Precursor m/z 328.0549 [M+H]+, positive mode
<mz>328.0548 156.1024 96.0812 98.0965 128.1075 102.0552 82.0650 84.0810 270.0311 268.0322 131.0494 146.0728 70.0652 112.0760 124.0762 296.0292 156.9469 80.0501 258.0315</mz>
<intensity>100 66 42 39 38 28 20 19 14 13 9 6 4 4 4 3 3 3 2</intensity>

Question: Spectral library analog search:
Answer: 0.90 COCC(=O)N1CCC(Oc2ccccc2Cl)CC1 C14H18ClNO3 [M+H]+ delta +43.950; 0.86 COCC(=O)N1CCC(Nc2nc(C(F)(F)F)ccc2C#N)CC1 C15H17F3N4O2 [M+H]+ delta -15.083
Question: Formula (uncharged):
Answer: C14H18BrNO3
Question: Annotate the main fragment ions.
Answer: 156.1024 C8H14NO2+; 128.1075 C7H14NO+; 102.0552 C4H8NO2+; 98.0965 C6H12N+; 96.0812 C6H10N+
Question: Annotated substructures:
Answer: amide, methoxy, benzene ring, piperidine, aryl bromide
Question: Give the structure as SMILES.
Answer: COCC(=O)N1CCC(Oc2cccc(Br)c2)CC1
Question: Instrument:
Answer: Bruker timsTOF Pro 2
Question: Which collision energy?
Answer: stepped 20/40/60 eV
Question: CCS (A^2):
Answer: 171.3
